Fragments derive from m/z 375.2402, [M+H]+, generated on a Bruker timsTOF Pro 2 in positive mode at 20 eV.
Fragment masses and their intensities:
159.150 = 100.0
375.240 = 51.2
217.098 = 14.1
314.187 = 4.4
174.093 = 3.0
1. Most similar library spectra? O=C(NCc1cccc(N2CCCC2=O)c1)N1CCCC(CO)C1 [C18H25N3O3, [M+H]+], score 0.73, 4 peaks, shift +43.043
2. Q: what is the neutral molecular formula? C20H30N4O3
3. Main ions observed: 314.187 C18H24N3O2+; 217.098 C12H13N2O2+; 159.150 C8H19N2O+
4. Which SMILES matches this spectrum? CC1(C)CN(C(=O)NCCN2CCc3ccccc3C2=O)CCN1CCO
